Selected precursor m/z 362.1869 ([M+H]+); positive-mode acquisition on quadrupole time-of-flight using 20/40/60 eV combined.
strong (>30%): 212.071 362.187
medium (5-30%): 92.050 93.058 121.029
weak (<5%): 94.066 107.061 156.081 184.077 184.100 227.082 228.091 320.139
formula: C22H23N3O2
name: N-(propan-2-yl)-3-[(pyridin-3-yl)methoxy]-N-[(pyridin-3-yl)methyl]benzamide
smiles: CC(C)N(Cc1cccnc1)C(=O)c1cccc(OCc2cccnc2)c1
